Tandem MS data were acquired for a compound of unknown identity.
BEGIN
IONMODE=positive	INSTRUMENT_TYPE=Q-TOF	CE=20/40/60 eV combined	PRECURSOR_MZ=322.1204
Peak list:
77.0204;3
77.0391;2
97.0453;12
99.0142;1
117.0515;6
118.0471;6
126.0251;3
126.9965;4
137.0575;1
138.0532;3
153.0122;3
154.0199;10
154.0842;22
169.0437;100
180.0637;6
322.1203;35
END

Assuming [M+H]+, subtracting the adduct gives 322.1204 - 1.0073 = 321.1131 Da for the neutral.
A 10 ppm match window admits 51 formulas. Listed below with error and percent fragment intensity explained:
C13H18F3N3OS +2.7 ppm, 100%
C18H15F4N -2.9 ppm, 95%
C10H17ClFN7O2 +4.7 ppm, 99%
C9H17FN7O3P +5.2 ppm, 99%
The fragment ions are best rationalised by C13H18F3N3OS (delta +2.7 ppm, RDBE 5).
With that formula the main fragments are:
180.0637 C7H9F3NO+, loss of C6H10N2S
169.0437 C7H9N2OS+, loss of C6H10F3N
154.0842 C6H11F3N+, loss of C7H8N2OS
126.9965 C4H3N2OS+, loss of C9H16F3N
118.0471 C5H6F2N+, loss of C8H13FN2OS
117.0515 C6H7F2+, loss of C7H12FN3OS
97.0453 C6H6F+, loss of C7H13F2N3OS
These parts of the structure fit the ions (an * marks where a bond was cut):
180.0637 *C(=O)N1CCC(C(F)(F)F)CC1
169.0437 *C(=O)Nc1ncc(C(C)C)s1
154.0842 *N1CCC(C(F)(F)F)CC1
126.9965 *C(=O)Nc1ncc(*)s1
We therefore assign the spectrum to CC(C)c1cnc(NC(=O)N2CCC(C(F)(F)F)CC2)s1, a compound of formula C13H18F3N3OS.
